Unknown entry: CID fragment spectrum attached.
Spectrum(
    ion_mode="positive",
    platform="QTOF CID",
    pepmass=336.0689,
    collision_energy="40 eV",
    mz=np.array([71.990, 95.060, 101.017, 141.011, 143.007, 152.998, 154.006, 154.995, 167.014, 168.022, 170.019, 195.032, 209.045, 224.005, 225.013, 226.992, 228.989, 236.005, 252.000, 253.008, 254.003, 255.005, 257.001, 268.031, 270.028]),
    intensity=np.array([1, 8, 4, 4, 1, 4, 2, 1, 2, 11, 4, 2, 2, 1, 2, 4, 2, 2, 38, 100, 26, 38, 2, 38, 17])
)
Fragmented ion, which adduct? [M+H]+. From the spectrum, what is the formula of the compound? C14H14ClN5OS. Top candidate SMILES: c1(OC)ccc(Cl)cc1-c1nnc(SCCn2cccn2)[nH]1.
